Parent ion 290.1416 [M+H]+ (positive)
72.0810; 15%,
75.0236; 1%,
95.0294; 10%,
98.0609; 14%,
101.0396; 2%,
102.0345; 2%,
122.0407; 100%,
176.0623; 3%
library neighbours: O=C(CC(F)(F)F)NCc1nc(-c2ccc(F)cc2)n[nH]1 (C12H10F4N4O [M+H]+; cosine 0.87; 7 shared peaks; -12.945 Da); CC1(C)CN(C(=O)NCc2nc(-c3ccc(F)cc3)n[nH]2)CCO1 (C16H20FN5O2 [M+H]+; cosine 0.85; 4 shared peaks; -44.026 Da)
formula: C14H16FN5O
smiles: O=C(NCc1nc(-c2ccc(F)cc2)n[nH]1)N1CCCC1
instrument: Bruker timsTOF Pro 2
collision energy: 60 eV
ccs: 168.4
